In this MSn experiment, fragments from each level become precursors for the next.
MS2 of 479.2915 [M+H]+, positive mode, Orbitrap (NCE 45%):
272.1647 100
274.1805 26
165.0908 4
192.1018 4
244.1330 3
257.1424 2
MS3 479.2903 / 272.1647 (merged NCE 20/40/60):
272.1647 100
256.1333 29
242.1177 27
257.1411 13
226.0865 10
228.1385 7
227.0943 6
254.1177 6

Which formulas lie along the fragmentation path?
C29H39N2O4+, minus C12H17NO2 gives C17H22NO2+
formula: C29H38N2O4
class: Emetine alkaloids
smiles: COc1cc2c(cc1OC)C(CC1CC3c4cc(OC)c(OC)cc4CCN3CC1CC)=NCC2
